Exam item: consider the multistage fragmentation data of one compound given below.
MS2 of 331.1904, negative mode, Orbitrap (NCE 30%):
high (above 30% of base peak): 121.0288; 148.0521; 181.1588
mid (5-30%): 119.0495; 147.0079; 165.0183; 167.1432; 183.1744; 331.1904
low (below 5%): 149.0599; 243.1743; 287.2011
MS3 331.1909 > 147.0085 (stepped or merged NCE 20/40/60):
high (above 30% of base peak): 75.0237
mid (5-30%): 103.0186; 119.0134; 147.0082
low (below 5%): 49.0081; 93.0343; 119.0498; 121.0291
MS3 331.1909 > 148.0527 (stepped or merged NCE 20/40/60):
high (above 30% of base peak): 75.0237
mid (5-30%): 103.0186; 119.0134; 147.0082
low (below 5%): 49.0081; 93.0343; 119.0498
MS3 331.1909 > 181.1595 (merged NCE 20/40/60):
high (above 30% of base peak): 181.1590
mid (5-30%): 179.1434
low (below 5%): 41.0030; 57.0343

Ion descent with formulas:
C20H27O4- -(C12H24O)-> C8H3O3-
C20H27O4- -(C11H19O2)-> C9H8O2-
C20H27O4- -(C8H6O3)-> C12H21O-
1. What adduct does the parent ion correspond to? [M-H]-
2. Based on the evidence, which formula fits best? C20H28O4
3. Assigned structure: CCCCC1CCC(C(C)OC(=O)c2ccccc2C(=O)O)CC1
